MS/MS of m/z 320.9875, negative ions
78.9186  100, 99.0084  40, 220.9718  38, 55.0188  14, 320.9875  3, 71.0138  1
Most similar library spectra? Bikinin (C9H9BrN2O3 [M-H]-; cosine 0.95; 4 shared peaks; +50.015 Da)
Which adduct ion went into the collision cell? [M-H]-
Formula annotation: C13H11BrN2O3
Annotated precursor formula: C13H10BrN2O3-
Annotated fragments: 220.9718 C9H6BrN2-, 99.0084 C4H3O3-, 78.9186 Br-, 55.0188 C3H3O-
Moieties: carboxylic acid; amide; benzene ring; pyridine; aryl bromide
Annotated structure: O=C(O)CCC(=O)Nc1ccc(Br)c2cccnc12
MS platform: Orbitrap ID-X, MSn scans merged into one pseudo-MS2
CE: NCE 15/20/40/60 merged
